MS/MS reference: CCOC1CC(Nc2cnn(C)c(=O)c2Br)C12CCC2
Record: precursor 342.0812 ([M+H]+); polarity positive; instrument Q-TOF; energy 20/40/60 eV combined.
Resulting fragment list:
| m/z | rel. int. |
|---|---|
| 67.054 | 69 |
| 77.039 | 385 |
| 81.070 | 28 |
| 83.086 | 48 |
| 91.054 | 336 |
| 93.070 | 232 |
| 111.081 | 59 |
| 203.977 | 276 |
| 229.991 | 36 |
| 342.082 | 999 |
Collision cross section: 167.5
